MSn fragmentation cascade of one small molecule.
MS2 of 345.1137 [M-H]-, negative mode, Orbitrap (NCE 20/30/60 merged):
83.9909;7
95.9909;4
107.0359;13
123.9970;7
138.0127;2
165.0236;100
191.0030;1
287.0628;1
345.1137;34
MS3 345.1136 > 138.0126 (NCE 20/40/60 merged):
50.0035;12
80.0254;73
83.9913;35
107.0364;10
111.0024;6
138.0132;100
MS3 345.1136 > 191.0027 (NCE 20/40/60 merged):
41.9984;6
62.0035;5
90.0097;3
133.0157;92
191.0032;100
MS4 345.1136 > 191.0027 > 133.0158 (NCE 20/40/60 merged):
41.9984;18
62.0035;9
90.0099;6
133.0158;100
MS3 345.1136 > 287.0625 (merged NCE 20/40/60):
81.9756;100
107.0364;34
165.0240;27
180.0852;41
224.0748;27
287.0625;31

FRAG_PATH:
C15H17N6O2S- -(C8H14N2O)-> C7H3N4OS- -(C2H2S)-> C5HN4O-
C15H17N6O2S- -(C2H6N2)-> C13H11N4O2S-
- Molecular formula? C15H18N6O2S
- Which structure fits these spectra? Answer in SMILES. O=C1CCC(NC(=O)Nc2cn[nH]c2-c2nccs2)C2(CCC2)N1
